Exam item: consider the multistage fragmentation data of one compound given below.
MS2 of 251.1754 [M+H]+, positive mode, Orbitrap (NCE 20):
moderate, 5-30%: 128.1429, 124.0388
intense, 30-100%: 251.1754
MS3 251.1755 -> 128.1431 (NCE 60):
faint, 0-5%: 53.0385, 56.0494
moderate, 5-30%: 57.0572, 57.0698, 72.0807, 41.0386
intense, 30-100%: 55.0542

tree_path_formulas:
C14H23N2O2+ -(C6H5NO2)-> C8H18N+
Question: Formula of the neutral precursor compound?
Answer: C14H22N2O2
Question: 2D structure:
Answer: O=C(c1cncc(O)c1)N(CC(C)C)CC(C)C
